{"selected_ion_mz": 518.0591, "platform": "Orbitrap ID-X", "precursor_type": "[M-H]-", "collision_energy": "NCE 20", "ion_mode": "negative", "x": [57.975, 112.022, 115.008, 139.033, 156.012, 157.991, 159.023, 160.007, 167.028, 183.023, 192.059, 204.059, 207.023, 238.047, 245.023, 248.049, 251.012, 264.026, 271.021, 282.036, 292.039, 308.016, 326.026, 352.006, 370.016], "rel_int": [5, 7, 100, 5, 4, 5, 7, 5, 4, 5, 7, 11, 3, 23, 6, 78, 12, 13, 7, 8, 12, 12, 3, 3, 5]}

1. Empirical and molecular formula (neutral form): C16H21N7O7S3
2. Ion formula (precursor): C16H20N7O7S3-
3. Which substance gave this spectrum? Cefminox
4. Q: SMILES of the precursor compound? COC1(NC(=O)CSCC(N)C(=O)O)C(=O)N2C(C(=O)O)=C(CSc3nnnn3C)CSC21
